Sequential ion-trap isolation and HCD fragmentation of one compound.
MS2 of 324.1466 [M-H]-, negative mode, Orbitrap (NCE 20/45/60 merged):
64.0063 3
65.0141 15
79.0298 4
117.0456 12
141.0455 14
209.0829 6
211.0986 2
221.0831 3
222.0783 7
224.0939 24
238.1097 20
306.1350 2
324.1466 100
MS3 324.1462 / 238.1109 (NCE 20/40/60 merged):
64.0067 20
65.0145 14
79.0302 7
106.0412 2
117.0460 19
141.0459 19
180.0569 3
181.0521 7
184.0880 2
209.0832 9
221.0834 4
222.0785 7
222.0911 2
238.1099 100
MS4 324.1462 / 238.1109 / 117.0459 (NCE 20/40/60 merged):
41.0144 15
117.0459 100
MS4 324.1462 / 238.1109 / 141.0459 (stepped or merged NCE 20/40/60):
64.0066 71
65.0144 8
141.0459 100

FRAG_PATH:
C17H18N5O2-, minus C4H6O2 gives C13H12N5-
Formula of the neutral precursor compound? C17H19N5O2
Structure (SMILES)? Cc1nc(NCC2(O)CCOC2)c2cnn(-c3ccccc3)c2n1
